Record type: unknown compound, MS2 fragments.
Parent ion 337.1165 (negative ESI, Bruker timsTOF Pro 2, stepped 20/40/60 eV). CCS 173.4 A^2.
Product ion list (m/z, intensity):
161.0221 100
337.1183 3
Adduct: [M-H]-
Formula: C17H17F3N2O2
Name: N-[1-(pyridin-3-yl)ethyl]-2-[2-(trifluoromethyl)phenoxy]propanamide
Smiles: CC(Oc1ccccc1C(F)(F)F)C(=O)NC(C)c1cccnc1
